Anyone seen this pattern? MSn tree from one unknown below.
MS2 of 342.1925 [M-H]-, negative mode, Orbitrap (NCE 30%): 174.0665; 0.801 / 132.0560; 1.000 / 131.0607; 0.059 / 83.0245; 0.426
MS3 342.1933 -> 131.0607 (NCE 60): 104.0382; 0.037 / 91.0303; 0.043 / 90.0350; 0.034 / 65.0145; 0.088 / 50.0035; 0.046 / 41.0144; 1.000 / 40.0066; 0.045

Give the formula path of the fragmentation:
C18H24N5O2- -(C10H17N3O2)-> C8H7N2-
Q: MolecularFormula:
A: C18H25N5O2
Q: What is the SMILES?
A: Cc1nc(-c2cccc(NC(=O)NCCC3CCN(C)CC3)c2)no1
